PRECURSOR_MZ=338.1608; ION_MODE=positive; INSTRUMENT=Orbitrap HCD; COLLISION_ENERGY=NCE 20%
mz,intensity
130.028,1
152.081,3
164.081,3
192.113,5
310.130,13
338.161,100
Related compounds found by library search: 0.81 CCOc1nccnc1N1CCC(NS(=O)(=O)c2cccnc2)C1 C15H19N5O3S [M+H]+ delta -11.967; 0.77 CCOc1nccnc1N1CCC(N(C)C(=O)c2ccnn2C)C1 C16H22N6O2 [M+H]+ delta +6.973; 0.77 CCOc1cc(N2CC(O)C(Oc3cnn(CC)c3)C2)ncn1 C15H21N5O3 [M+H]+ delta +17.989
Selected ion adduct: [M+H]+
Monoisotopic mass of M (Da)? 337.1539
Molecular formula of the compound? C18H19N5O2
Fragment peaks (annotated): 310.130 C16H16N5O2+, 192.113 C10H14N3O+, 152.081 C7H10N3O+
Precursor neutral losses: C2H4 (ethylene) to 310.130
Moieties: amide; nitrile; benzene ring; pyrrolidine
Can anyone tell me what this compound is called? 4-CYANO-N-[1-(3-ETHOXYPYRAZIN-2-YL)PYRROLIDIN-3-YL]BENZAMIDE
Structure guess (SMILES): CCOc1nccnc1N1CCC(NC(=O)c2ccc(C#N)cc2)C1
